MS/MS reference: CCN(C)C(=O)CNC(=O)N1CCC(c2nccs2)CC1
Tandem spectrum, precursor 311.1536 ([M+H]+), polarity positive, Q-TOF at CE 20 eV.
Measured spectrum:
{143.082, 22} [C6H11N2O2+];{169.080, 30} [C8H13N2S+];{195.059, 57} [C9H11N2OS+];{224.086, 15} [C10H14N3OS+];{252.081, 100} [C11H14N3O2S+]
